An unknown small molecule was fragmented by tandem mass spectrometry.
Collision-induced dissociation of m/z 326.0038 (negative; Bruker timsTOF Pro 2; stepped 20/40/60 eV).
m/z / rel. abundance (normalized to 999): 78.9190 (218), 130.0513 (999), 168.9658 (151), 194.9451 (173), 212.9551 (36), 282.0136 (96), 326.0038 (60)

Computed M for [M-H]-: 326.0038 + 1.0073 = 327.0111
Allowing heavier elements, C13H14BrNO4 fits at +1.4 ppm (RDBE 7).
Key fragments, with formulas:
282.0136 C12H13BrNO2-, loss of carbon dioxide (CO2)
194.9451 C8H4BrO-, loss of C5H9NO3
168.9658 C7H6Br-, loss of C6H7NO4
130.0513 C5H8NO3-, loss of C8H5BrO
78.9190 Br-, loss of C13H13NO4; bromide
Fragmentation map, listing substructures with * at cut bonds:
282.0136 *C1COCCN1C(=O)Cc1cccc(Br)c1
194.9451 *C(=O)Cc1cccc(Br)c1
168.9658 *Cc1cccc(Br)c1
130.0513 *N1CCOCC1C(=O)O
Structure: OC(=O)C1COCCN1C(=O)Cc1cccc(Br)c1 (C13H14BrNO4).
